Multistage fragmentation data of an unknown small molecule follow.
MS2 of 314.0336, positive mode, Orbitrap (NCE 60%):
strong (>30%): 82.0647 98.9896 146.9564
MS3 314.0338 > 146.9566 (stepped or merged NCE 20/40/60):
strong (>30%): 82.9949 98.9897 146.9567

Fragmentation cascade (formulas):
C13H16NO2S3+ -(C9H13NS)-> C4H3O2S2+
Adduct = [M+H]+
Formula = C13H15NO2S3
Smiles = O=S(=O)(c1cccs1)N1CCC(c2cccs2)CC1
